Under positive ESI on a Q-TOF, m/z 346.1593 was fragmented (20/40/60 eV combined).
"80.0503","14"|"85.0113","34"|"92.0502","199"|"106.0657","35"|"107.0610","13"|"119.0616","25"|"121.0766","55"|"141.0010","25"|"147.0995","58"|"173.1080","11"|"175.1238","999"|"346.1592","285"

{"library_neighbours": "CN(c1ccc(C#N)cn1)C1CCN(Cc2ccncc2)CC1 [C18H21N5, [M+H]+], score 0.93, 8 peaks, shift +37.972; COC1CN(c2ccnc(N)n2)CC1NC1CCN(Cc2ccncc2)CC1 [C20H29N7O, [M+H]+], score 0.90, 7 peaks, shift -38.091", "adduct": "[M+H]+", "formula": "C18H23N3O2S", "precursor_ion": "C18H24N3O2S+", "fragments": "175.1238 C11H15N2+; 121.0766 C7H9N2+; 92.0502 C6H6N+", "smiles": "CSc1ccc(C(=O)N(C)C2CCN(Cc3ccncc3)CC2)o1"}
